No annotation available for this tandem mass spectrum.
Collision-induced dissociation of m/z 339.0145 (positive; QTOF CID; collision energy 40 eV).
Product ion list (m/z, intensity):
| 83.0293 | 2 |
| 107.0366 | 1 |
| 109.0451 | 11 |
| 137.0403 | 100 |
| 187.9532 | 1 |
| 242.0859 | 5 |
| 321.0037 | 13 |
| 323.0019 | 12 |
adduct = [M+H]+
formula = C14H12BrFN2O2
smiles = Cc1ccc(C(=O)Nc2cn(C)cc(Br)c2=O)c(F)c1
